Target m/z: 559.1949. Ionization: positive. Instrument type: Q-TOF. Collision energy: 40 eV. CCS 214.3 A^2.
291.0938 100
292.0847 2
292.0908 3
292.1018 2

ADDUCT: [2M+Na]+
NEUTRAL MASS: 268.1035
FORMULA: C10H15F3N2O3
RDBE: 3
